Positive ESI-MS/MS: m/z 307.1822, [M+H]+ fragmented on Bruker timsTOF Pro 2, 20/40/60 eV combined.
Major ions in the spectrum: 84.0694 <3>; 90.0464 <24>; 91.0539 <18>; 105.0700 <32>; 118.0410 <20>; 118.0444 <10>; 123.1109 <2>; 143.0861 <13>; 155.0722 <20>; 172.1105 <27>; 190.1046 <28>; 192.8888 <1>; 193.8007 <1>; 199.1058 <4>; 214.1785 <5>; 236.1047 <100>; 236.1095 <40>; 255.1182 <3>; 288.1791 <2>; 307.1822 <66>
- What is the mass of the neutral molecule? 306.1744
- Fragment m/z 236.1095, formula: C13H15FNO2+
- Neutral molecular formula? C17H23FN2O2
- Rings/DBs: 7
- Substructures: amide; alcohol; tertiary amine; benzene ring; pyrrolidine
- Please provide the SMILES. O=C(c1ccc(CN2CCCC2)cc1)N1CC(F)CC1CO
